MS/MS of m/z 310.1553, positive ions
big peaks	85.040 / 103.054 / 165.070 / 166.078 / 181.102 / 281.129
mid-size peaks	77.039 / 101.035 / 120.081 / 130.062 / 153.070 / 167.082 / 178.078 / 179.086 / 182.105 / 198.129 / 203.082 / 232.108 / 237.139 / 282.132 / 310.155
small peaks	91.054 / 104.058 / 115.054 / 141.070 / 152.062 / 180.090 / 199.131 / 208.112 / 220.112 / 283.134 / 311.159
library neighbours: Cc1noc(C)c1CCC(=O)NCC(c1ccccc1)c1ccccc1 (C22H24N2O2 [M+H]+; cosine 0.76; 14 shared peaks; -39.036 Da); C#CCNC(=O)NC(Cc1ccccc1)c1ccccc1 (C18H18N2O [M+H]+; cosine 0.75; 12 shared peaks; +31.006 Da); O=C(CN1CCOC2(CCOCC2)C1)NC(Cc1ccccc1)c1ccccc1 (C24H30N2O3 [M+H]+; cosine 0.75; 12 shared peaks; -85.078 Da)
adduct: [M+H]+
formula: C18H19N3O2
fragments: 281.129 C17H17N2O2+, 181.102 C14H13+, 179.086 C14H11+, 166.078 C13H10+, 165.070 C13H9+, 120.081 C8H10N+, 103.054 C8H7+, 85.040 C3H5N2O+
smiles: O=C1NCC(C(=O)NCC(c2ccccc2)c2ccccc2)N1
name: N-(2,2-diphenylethyl)-2-oxoimidazolidine-4-carboxamide
instrument: Bruker timsTOF Pro 2
collision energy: stepped 20/40/60 eV
ccs: 172.6
